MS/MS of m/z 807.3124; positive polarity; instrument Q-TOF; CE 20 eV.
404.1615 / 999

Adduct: [2M+H]+
Neutral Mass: 403.1532
Formula: C23H21N3O4
Fragments: 404.1615 C23H22N3O4+
